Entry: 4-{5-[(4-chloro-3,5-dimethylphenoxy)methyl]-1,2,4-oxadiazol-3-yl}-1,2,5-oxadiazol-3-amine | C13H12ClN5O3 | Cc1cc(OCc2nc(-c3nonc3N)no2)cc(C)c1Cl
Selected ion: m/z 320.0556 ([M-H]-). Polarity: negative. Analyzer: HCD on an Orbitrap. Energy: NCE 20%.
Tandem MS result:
- dominant: 109.0157 / 155.0271 / 165.0294
- intermediate: 41.9983 / 107.0126 / 108.0205 / 123.0076
- minor: 182.0385 / 320.0524
